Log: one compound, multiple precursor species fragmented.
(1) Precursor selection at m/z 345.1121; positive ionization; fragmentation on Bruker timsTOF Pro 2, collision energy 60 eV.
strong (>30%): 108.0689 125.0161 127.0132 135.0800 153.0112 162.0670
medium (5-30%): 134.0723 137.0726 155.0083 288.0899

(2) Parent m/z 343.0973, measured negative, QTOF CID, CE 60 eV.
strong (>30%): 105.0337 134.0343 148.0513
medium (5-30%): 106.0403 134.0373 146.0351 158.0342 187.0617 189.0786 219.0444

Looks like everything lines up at 344.1048 from 345.1121 as [M+H]+; 344.1046 from 343.0973 as [M-H]- neutral.
1. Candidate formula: C17H17ClN4O2
2. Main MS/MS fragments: from the [M+H]+ precursor, 288.0899 C15H15ClN3O+; 162.0670 C8H8N3O+; 153.0112 C8H6ClO+; 125.0161 C7H6Cl+; 108.0689 C6H8N2+
3. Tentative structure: C1CN(c2ccc(NC(=O)c3cccc(Cl)c3C)cn2)CC(=O)N1
